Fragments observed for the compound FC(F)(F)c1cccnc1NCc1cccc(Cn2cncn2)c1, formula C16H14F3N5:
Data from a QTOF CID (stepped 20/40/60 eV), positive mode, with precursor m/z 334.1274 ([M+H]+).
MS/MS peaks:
**TALL** 265.0956
**MEDIUM** 128.0317; 146.0222; 172.0880; 205.0699; 225.0822; 245.0896; 294.1164; 314.1223; 334.1289
**SHORT** 173.0332; 198.0727
